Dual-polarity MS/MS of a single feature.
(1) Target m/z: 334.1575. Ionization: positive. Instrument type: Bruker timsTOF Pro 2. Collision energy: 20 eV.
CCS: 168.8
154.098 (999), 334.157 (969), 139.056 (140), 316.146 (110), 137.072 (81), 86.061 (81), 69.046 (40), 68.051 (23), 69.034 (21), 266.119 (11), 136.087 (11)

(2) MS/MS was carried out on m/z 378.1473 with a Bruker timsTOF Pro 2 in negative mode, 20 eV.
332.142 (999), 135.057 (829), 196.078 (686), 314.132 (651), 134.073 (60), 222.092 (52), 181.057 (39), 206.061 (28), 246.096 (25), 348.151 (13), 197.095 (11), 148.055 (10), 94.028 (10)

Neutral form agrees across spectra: 333.1502 from 334.1575 as [M+H]+; 333.1491 from 378.1473 as [M+HCOO]-.
{"formula": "C17H20FN3O3", "fragments": "from the [M+HCOO]- precursor, 332.142 C17H19FN3O3-, 314.132 C17H17FN3O2-, 196.078 C10H11FNO2-, 135.057 C7H7N2O-, 134.073 C7H8N3-", "smiles": "COc1ccc(CCC(=O)NC2CC(O)C2n2cccn2)cc1F"}
